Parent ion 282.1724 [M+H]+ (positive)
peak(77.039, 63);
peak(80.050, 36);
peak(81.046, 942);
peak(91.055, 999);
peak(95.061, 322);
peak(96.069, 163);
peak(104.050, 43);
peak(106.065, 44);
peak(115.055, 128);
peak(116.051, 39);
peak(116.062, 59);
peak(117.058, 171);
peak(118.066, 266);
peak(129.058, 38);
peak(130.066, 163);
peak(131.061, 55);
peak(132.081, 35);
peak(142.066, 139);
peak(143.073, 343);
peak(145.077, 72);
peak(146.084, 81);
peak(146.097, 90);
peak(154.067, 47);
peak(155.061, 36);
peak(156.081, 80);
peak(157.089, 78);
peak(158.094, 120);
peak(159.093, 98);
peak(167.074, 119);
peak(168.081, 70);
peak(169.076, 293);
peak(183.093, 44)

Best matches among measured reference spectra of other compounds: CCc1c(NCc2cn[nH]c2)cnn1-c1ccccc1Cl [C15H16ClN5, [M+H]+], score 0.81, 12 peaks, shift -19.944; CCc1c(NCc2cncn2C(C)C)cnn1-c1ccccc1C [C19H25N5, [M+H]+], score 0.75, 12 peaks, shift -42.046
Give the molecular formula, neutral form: C16H19N5
Can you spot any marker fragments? 77.039 = phenyl
Any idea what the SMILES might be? CCc1c(NCc2cn[nH]c2)cnn1-c1ccccc1C
Instrument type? Bruker timsTOF Pro 2
Which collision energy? 60 eV
Collision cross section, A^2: 170.5
